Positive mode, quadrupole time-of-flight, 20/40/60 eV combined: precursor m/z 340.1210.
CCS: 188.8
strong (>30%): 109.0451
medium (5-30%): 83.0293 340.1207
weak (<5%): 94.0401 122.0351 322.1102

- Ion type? [M+H]+
- what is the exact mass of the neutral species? 339.1132
- Possible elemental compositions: C17H14FN5O2 (+1.7 ppm), C17H22FNOS2 (+3.1 ppm), C14H20F3NO3S (+6.3 ppm), C10H19F2N7S2 (+7.6 ppm), C15H24Cl2FNO2 (-9.1 ppm); 66 CHNOPSFCl formulas within 10 ppm
- Candidate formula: C17H14FN5O2
- Main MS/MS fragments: 322.1102 C17H13FN5O+, 109.0451 C7H6F+, 94.0401 C4H4N3+
- Loss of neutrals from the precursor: H2O (water) to 322.1102
- Proposed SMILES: Nc1nccnc1C(=O)Nc1cccn(Cc2ccc(F)cc2)c1=O
